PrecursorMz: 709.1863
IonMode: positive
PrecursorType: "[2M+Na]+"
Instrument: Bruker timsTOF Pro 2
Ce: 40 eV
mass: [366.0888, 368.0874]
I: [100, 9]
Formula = C17H17N3O3S
